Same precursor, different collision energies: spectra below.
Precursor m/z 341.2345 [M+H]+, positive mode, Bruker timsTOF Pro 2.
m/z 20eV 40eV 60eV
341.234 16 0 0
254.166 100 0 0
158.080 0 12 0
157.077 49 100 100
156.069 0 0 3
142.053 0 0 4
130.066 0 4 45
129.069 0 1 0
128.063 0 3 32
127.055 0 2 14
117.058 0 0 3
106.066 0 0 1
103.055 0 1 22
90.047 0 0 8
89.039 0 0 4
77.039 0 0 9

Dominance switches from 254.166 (C16H20N3+) to 157.077 (C10H9N2+) across the collision energy range.
{"fragments": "254.166 C16H20N3+, 157.077 C10H9N2+, 130.066 C9H8N+, 128.063 C10H8+, 127.055 C10H7+, 103.055 C8H7+", "formula": "C20H28N4O", "smiles": "c1cnn(-c2ccc(CN3CCC(CN4CCOCC4)CC3)cc2)c1"}
